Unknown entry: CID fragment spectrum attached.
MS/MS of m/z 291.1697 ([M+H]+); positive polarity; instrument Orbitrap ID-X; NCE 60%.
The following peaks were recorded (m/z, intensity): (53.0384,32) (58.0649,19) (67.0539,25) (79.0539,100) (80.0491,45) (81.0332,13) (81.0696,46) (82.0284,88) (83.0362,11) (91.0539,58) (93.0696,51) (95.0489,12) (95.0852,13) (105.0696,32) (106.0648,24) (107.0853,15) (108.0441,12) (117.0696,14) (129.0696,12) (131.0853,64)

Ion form [M+H]+; neutral M computed as 291.1697 - 1.0073 = 290.1624.
Formula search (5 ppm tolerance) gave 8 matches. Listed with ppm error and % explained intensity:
C10H23N6O2P +1.4 ppm, 87%
C16H22N2O3 -2.1 ppm, 100%
C9H19FN8O2 +3.2 ppm, 98%
C9H22N8OS -4.5 ppm, 87%
Fragment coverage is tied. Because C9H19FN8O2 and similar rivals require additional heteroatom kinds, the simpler C16H22N2O3 is chosen (-2.1 ppm; RDBE 7).
Interpretation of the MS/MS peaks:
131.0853 C10H11+, loss of C6H12N2O3
93.0696 C7H9+, loss of C9H14N2O3
91.0539 C7H7+, loss of C9H16N2O3
82.0284 C4H4NO+, loss of C12H19NO2
81.0696 C6H9+, loss of C10H14N2O3
80.0491 C5H6N+, loss of C11H17NO3
79.0539 C6H7+, loss of C10H16N2O3
Which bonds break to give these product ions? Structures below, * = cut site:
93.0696 *C=CC=CC=C(*)C
91.0539 *C=CC=CC=C(*)C
82.0284 *Cc1cnco1
Is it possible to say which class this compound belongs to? Fatty amides
Identity: Phthoxazolin, C16H22N2O3, structure C(O)(C(C)=CC=CC=CCc1cnco1)C(C)(C)C(N)=O.
